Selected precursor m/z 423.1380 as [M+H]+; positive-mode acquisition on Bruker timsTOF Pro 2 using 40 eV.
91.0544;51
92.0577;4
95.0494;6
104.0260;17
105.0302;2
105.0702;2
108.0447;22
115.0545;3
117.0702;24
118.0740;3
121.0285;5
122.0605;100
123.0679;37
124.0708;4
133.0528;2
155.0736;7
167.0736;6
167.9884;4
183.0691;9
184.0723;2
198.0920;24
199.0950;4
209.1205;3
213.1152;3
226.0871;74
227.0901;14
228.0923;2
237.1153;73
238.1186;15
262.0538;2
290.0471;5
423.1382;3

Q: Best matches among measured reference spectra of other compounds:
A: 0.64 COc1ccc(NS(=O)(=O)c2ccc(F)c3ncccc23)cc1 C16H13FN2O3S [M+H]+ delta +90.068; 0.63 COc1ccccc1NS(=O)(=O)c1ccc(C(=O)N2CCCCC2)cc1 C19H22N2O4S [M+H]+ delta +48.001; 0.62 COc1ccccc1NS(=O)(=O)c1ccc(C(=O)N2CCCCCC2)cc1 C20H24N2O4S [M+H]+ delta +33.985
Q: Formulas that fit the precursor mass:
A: C23H20ClFN4O (-0.6 ppm), C23H22N2O4S (+1.6 ppm), C26H16F2N4 (-8.5 ppm), C26H24ClFS (+8.5 ppm); 221 CHNOPSFCl formulas within 10 ppm
Q: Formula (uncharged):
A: C23H22N2O4S
Q: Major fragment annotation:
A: 290.0471 C14H12NO4S+, 123.0679 C7H9NO+, 122.0605 C7H8NO+, 117.0702 C9H9+, 108.0447 C6H6NO+, 104.0260 C7H4O+, 95.0494 C6H7O+, 91.0544 C7H7+
Q: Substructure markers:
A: 91.0544 = benzyl/tropylium
Q: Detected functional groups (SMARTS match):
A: amide, methoxy, aniline nitrogen, sulfonamide, benzene ring
Q: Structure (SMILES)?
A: COc1ccc(NS(=O)(=O)c2ccc(C(=O)N3CC(c4ccccc4)C3)cc2)cc1
